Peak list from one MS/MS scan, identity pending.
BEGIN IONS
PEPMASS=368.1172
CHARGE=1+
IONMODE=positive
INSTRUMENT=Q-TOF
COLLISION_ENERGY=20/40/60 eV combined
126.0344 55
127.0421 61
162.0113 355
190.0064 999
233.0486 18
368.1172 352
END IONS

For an [M+H]+ ion, the uncharged species has mass 368.1172 - 1.0073 = 367.1099 Da.
Elemental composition C20H18ClN3O2 (+3.2 ppm, RDBE 13), picked from 108 formulas within 10 ppm.
Main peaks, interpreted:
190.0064 C10H5ClNO+, loss of C10H14N2O
162.0113 C9H5ClN+, loss of C11H14N2O2
127.0421 C9H5N+, loss of C11H14ClN2O2
126.0344 C9H4N+, loss of C11H15ClN2O2
So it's O=C(c1ccc(Cl)c2cccnc12)N1CCN(c2ccccc2O)CC1, which fits C20H18ClN3O2.
